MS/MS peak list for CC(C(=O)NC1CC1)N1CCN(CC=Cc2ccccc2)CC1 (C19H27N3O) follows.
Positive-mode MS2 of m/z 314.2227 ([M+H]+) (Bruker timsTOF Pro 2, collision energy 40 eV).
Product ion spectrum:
peak 117.0700 / 100 = C9H9+
peak 115.0545 / 26 = C9H7+
peak 82.0653 / 13 = C5H8N+
peak 91.0543 / 10 = C7H7+
peak 114.0915 / 8 = C6H12NO+
peak 111.0917 / 5 = C6H11N2+
peak 84.0682 / 3 = C4H8N2+
peak 113.1076 / 3 = C6H13N2+
Collision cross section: 181.7
